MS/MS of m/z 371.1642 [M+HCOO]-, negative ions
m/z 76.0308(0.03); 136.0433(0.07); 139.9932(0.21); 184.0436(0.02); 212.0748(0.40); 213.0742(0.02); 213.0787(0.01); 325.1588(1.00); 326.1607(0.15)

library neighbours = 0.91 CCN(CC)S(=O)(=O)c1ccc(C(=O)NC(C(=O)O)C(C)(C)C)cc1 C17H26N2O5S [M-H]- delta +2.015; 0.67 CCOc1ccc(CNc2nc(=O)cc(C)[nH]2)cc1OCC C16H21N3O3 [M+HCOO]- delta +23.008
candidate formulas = C16H26N2O3S (-1.3 ppm), C14H23FN6S (-8.9 ppm), C12H26N2O8 (-8.9 ppm); 39 CHNOPSFCl formulas within 10 ppm
formula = C16H26N2O3S
neutral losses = CH2O2 (formic acid from the adduct) to 325.1588
groups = amide, sulfonamide, benzene ring
smiles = CCN(CC)S(=O)(=O)c1ccc(C(=O)NC(C)(C)CC)cc1
name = 4-(diethylsulfamoyl)-N-(2-methylbutan-2-yl)benzamide
instrument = Bruker timsTOF Pro 2
collision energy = stepped 20/40/60 eV
ccs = 188.4
